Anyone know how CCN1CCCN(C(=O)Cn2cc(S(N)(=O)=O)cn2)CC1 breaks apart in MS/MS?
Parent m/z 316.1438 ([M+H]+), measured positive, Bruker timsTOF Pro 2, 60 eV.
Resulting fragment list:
79.980:34[H2NO2S+] 80.038:53[C4H4N2+] 80.050:22[C5H6N+] 81.046:22[C4H5N2+] 84.081:58[C5H10N+] 86.097:56[C5H12N+] 95.061:27[C5H7N2+] 97.040:33 107.061:24[C6H7N2+] 111.056:58[C5H7N2O+] 111.092:30[C6H11N2+] 125.072:29[C6H9N2O+] 139.088:30[C7H11N2O+] 142.991:58[C4H3N2O2S+] 145.007:45[C4H5N2O2S+] 160.018:999
CCS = 167.4
